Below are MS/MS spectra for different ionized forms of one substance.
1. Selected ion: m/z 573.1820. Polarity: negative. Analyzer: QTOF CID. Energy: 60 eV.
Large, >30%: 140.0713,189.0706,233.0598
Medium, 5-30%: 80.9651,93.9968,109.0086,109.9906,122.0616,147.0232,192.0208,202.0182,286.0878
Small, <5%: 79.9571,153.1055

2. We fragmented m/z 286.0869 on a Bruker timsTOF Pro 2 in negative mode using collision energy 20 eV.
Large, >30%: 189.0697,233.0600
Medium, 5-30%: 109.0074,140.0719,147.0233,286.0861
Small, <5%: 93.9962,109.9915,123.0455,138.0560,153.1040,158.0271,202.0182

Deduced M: 287.0946 from 573.1820 as [2M-H]-, 287.0942 from 286.0869 as [M-H]-.
Question: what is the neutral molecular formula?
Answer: C11H17N3O4S
Question: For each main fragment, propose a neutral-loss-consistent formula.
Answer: from the [2M-H]- precursor, 233.0598 C8H13N2O4S-, 189.0706 C7H13N2O2S-, 147.0232 C4H7N2O2S-, 140.0713 C7H10NO2-, 93.9968 CH4NO2S-
Question: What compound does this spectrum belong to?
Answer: rac-(1R,4S,5S)-2-[(2-cyanoethyl)(methyl)sulfamoyl]-5-methyl-2-azabicyclo[2.1.1]hexane-1-carboxylic acid
Question: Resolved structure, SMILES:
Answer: CC1C2CN(S(=O)(=O)N(C)CCC#N)C1(C(=O)O)C2
